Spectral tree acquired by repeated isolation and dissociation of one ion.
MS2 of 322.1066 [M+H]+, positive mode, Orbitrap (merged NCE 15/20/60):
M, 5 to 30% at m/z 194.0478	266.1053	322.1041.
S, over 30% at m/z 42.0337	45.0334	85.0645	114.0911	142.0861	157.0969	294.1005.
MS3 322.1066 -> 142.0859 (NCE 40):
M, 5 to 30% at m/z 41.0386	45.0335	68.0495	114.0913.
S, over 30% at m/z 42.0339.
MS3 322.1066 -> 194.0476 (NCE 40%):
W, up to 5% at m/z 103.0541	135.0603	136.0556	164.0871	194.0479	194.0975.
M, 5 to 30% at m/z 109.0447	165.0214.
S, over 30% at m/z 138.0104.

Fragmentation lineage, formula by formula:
C14H17ClN5O2+ -(C7H5ClN4)-> C7H12NO2+
Proposed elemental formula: C14H16ClN5O2
Any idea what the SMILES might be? COC1(C)CN(C(=O)Cn2nnc(-c3ccc(Cl)cc3)n2)C1
